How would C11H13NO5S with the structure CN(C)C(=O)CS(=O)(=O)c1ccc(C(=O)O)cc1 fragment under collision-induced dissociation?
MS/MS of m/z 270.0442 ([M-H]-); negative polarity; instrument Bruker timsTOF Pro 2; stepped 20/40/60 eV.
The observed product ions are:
Product m/z,RA,Ion
76.032,245,C6H4-
139.994,999,C6H4O2S-
162.093,137,
226.054,940,C10H12NO3S-
270.044,116,C11H12NO5S-
